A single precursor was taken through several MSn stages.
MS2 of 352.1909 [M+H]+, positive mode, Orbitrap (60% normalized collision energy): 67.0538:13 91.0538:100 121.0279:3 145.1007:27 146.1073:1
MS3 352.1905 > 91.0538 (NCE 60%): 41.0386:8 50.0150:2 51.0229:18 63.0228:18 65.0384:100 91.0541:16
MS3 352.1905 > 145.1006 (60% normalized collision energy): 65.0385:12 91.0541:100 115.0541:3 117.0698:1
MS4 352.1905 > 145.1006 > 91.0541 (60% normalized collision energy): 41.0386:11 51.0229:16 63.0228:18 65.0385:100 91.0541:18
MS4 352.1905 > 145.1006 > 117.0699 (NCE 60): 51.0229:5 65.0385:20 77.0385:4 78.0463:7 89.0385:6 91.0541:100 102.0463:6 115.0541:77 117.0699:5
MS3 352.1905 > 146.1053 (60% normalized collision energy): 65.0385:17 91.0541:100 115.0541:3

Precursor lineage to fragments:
C22H26NO3+ -(C15H19NO3)-> C7H7+
C22H26NO3+ -(C11H13NO3)-> C11H13+ -(C4H6)-> C7H7+
C22H26NO3+ -(C11H13NO3)-> C11H13+ -(C2H4)-> C9H9+
{"formula": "C22H25NO3", "class": "Phenylacetamides", "smiles": "c1cccc(C2(C(=O)NC(C)C3COc4ccccc4O3)CCCC2)c1", "name": "N-[1-(2,3-dihydro-1,4-benzodioxin-2-yl)ethyl]-1-phenylcyclopentanecarboxamide"}
